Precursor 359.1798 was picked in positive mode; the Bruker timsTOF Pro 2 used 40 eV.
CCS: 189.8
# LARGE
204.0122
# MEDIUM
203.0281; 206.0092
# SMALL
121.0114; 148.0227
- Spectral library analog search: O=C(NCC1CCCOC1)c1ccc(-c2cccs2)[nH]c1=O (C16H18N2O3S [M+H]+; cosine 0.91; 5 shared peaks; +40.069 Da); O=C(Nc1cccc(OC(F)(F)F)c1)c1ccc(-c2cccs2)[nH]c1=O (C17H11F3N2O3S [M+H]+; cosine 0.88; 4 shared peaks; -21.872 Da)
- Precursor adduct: [M+H]+
- Candidate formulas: C14H32Cl2N4S (+0.1 ppm), C20H26N2O2S (+2.9 ppm), C13H26F3N4O2P (-5.7 ppm), C15H26F4N2OS (+6.5 ppm); 67 CHNOPSFCl formulas within 10 ppm
- Which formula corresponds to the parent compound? C20H26N2O2S
- Formula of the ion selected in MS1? C20H27N2O2S+
- Note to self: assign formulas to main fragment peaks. 204.0122 C10H6NO2S+; 203.0281 C10H7N2OS+
- Which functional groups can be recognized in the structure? amide; pyridine; thiophene
- SMILES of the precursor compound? CC(C)CN(C(=O)c1ccc(-c2cccs2)[nH]c1=O)C1CCCCC1
